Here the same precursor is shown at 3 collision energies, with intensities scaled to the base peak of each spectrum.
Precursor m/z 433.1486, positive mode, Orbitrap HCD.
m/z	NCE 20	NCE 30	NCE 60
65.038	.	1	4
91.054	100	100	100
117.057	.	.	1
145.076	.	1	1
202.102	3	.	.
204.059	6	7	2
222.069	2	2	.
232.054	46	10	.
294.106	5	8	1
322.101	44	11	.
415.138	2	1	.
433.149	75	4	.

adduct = [M+H]+
formula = C24H21FN4OS
smiles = O=C(CSc1nnc(Cc2ccccc2)n1Cc1ccccc1)Nc1ccc(F)cc1
